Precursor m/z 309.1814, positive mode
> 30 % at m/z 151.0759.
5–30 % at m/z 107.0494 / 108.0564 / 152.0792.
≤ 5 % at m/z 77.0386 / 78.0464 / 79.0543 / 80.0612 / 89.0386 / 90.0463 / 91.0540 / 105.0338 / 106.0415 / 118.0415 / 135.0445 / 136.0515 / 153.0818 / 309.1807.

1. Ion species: [M+H]+
2. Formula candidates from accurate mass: C16H24N2O4 (+1.7 ppm), C17H20N6 (-2.7 ppm), C9H21FN8O3 (+6.7 ppm), C16H27ClF2O (+7.4 ppm); 22 CHNOPSFCl formulas within 10 ppm
3. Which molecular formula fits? C16H24N2O4
4. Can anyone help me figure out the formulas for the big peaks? 151.0759 C9H11O2+, 135.0445 C8H7O2+, 107.0494 C7H7O+, 91.0540 C7H7+, 90.0463 C7H6+
5. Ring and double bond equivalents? 6
6. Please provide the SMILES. COc1ccc(CN2CCN(CCC(=O)O)CC2)cc1OC
7. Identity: 3-{4-[(3,4-dimethoxyphenyl)methyl]piperazin-1-yl}propanoic acid
8. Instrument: Bruker timsTOF Pro 2
9. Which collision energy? stepped 20/40/60 eV
10. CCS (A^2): 180.0
